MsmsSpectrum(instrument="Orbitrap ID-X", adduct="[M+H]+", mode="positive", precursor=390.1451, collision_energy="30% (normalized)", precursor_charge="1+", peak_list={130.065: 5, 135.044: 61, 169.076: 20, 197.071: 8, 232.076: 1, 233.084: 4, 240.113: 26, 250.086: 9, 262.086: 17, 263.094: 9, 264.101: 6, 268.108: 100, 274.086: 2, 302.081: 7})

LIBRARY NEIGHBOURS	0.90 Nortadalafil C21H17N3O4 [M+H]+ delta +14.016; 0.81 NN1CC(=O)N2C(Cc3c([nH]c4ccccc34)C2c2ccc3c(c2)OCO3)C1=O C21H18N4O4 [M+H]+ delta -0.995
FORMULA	C22H19N3O4
CLASS	Indoles and derivatives / Pyridoindoles
SMILES	c1ccc2c3c([nH]c2c1)C(c1ccc2c(c1)OCO2)N1C(=O)CN(C)C(=O)C1C3
NAME	Tadalafil
